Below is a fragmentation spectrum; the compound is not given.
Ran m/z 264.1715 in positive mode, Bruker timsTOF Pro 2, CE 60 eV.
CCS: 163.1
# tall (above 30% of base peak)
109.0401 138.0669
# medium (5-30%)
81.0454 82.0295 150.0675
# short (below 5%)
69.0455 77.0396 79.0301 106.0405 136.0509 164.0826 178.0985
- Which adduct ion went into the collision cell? [M+H]+
- What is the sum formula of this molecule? C14H21N3O2
- Best-matching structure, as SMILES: COc1ccnc(N2CCC(C3CCOCC3)C2)n1
